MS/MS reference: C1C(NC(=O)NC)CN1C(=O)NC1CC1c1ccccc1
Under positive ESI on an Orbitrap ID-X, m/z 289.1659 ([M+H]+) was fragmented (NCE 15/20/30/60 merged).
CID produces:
strong (>30%): 130.0975 [C5H12N3O+] 289.1659 [C15H21N4O2+] 56.0496 [C3H6N+] 156.0767 [C6H10N3O2+]
medium (5-30%): 113.0711 [C5H9N2O+] 117.0701 [C9H9+] 91.0545 [C7H7+] 58.0289 [C2H4NO+] 115.0546 [C9H7+] 44.0496 [C2H6N+] 134.0965 [C9H12N+] 99.0554 [C4H7N2O+]
weak (<5%): 148.1121 70.0653 258.1237 [C14H16N3O2+] 232.1446 [C13H18N3O+]
